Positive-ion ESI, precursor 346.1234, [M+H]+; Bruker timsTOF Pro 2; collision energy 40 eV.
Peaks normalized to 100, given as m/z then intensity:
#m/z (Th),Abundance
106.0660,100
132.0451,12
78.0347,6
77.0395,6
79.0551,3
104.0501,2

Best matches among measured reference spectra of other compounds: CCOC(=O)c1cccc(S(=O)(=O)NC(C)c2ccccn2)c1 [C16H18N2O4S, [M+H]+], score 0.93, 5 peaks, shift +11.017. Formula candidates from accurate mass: C16H24ClNO3S (-1.2 ppm), C12H25FNO5PS (-4.0 ppm), C17H19N3O3S (+4.1 ppm); 70 CHNOPSFCl formulas within 10 ppm. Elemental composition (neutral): C17H19N3O3S. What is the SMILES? CCN(C(C)c1cccnc1)S(=O)(=O)Cc1noc2ccccc12.
